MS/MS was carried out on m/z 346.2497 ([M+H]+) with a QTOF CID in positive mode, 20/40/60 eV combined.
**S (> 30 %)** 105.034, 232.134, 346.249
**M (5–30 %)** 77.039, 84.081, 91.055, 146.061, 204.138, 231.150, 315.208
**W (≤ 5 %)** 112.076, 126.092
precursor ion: C20H32N3O2+
diagnostic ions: 105.034 = benzoyl; 91.055 = benzyl/tropylium; 84.081 = tetrahydropyridinium (piperidine type); 77.039 = phenyl
formula: C20H31N3O2
rdbe: 7
smiles: CNC1CCCN(C(=O)c2ccc(CN3CC(C)OC(C)C3)cc2)C1
